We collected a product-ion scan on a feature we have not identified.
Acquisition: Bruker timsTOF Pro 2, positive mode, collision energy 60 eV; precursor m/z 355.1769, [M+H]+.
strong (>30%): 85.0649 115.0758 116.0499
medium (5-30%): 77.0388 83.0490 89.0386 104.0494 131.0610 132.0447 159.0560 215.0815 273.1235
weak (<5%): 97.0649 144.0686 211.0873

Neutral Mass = 354.1692
Formula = C19H22N4O3
Smiles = COC1(c2nc(-c3cccc(Cn4ccnc4C)c3)no2)CCOCC1
